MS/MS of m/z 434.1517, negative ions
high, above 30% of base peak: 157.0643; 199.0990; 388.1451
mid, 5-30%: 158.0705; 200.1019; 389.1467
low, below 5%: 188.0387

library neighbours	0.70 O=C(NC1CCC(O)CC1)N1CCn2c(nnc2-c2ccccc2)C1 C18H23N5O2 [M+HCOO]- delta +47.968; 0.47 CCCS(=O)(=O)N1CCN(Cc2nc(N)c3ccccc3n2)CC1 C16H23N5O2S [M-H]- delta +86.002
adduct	[M+HCOO]-
neutral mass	389.1522
formula	C18H23N5O3S
neutral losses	CH2O2 (formic acid from the adduct) to 388.1451
rdbe	10
smiles	CS(=O)(=O)CC1(CNC(=O)N2CCn3c(nnc3-c3ccccc3)C2)CC1
instrument	Bruker timsTOF Pro 2
collision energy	20/40/60 eV combined
ccs	202.5
